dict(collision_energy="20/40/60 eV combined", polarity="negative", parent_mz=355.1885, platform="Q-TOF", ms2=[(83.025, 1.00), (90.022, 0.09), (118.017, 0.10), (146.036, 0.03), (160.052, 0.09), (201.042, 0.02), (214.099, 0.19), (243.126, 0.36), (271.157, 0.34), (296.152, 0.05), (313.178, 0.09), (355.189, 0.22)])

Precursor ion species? [M-H]-. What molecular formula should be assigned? C18H24N6O2. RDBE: 10. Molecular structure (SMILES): CCN(Cc1noc(C)n1)C1CCCN(C(=O)c2c[nH]c(C#N)c2)CC1.
